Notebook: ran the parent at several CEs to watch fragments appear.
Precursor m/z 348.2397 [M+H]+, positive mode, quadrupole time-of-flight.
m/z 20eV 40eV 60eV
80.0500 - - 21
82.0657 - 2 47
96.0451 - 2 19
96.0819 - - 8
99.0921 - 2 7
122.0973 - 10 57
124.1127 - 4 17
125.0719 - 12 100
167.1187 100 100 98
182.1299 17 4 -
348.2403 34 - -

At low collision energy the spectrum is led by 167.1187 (C9H15N2O+); at high energy, 125.0719 (C6H9N2O+) takes over.
Assigned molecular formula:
C18H29N5O2
In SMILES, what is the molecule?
Cc1cc(CN2CCN(C(=O)NCC3CCN(C4CC4)C3)CC2)on1
